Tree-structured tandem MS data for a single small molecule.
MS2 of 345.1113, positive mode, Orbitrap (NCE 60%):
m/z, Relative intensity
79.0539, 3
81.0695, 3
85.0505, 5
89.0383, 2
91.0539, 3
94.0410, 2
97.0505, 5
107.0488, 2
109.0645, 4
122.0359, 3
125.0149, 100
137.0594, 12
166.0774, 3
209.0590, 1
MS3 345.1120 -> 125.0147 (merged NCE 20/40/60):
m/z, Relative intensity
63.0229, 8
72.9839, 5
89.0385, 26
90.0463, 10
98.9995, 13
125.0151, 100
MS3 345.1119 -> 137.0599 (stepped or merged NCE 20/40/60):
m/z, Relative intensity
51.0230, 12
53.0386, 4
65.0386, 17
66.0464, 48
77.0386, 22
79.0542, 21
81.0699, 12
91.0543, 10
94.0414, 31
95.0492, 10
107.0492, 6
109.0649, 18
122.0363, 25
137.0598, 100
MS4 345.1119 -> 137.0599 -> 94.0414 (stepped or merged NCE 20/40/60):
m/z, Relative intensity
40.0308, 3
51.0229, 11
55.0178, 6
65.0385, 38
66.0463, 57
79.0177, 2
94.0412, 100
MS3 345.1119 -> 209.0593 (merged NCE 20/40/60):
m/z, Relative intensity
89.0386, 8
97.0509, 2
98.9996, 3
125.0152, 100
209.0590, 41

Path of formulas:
C17H18ClN4O2+ -(C10H12N4O2)-> C7H6Cl+
C17H18ClN4O2+ -(C9H9ClN4)-> C8H9O2+ -(C2H3O)-> C6H6O+
C17H18ClN4O2+ -(C3H9ClN4)-> C14H9O2+
Anyone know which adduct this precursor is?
[M+H]+
Anyone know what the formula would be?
C17H17ClN4O2
Canonical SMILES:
COc1cccc(CNc2ncn[nH]2)c1OCc1ccc(Cl)cc1
Can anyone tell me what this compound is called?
N-{2-[(4-chlorobenzyl)oxy]-3-methoxybenzyl}-4H-1,2,4-triazol-3-amine
